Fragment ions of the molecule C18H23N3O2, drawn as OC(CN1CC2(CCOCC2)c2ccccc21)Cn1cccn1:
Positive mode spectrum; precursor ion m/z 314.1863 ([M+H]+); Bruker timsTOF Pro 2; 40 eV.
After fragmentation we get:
major (above 30% of base peak): 125.071 [C6H9N2O+] / 202.123 [C13H16NO+]
moderate (5-30%): 81.045 [C4H5N2+] / 107.061 [C6H7N2+] / 130.065 [C9H8N+] / 158.097 [C11H12N+] / 182.097 [C13H12N+] / 228.139 [C15H18NO+]
